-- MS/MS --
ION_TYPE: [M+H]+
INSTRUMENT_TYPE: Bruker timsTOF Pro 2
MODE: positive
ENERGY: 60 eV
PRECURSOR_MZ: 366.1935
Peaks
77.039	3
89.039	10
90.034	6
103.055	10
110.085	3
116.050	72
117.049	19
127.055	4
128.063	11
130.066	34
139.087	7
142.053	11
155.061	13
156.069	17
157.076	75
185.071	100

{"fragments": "185.071 C11H9N2O+; 157.076 C10H9N2+; 116.050 C8H6N+", "diagnostic_ions": "77.039 = phenyl", "formula": "C20H23N5O2", "rdbe": "12", "groups": "amide, benzene ring, morpholine, pyrazole", "smiles": "Cc1n[nH]c(C)c1C1COCCN1C(=O)c1ccc(-n2nccc2C)cc1"}
